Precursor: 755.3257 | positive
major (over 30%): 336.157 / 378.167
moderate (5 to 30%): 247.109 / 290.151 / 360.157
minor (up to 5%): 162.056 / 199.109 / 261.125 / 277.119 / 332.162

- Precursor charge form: [2M+H]+
- Molecular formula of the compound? C18H23N3O6
- SMILES: CNC(=O)c1cccc(C(=O)N2CCOC(CN(CC(=O)O)C(C)=O)C2)c1
- Which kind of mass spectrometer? Bruker timsTOF Pro 2
- Collision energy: 20/40/60 eV combined
- Collision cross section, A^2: 244.5
